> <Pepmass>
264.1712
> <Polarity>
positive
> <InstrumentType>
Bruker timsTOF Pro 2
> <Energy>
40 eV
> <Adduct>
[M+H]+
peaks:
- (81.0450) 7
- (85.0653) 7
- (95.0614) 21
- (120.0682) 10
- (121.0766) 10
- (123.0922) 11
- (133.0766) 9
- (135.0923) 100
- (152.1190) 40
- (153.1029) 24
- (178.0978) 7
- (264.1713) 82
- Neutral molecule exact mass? 263.1634
- Write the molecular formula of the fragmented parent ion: C14H22N3O2+
- What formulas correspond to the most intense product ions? 152.1190 C8H14N3+, 135.0923 C8H11N2+, 123.0922 C7H11N2+, 120.0682 C7H8N2+, 95.0614 C5H7N2+
- Any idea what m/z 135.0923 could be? C8H11N2+
- m/z 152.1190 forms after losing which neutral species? C6H8O2
- Which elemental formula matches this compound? C14H21N3O2
- Unsaturation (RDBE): 6
- Does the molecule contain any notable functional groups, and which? amide, imidazole
- Structure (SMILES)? O=C(NCC1CCc2nccn2C1)C1CCCOC1
